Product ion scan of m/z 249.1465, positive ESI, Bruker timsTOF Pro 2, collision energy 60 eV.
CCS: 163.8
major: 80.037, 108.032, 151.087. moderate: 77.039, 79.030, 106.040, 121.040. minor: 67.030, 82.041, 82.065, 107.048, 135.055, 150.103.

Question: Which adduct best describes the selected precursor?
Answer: [M+H]+
Question: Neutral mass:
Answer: 248.1386
Question: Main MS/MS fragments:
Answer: 151.087 C8H11N2O+, 121.040 C6H5N2O+, 106.040 C5H4N3+, 80.037 C4H4N2+, 79.030 C4H3N2+
Question: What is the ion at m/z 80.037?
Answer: C4H4N2+
Question: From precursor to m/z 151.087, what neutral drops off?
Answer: C3H6N4
Question: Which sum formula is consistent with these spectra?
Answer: C11H16N6O
Question: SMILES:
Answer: CC(C)Cc1cc(C(=O)NCc2nnc[nH]2)[nH]n1
Question: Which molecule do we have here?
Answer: 3-(2-methylpropyl)-N-[(4H-1,2,4-triazol-3-yl)methyl]-1H-pyrazole-5-carboxamide
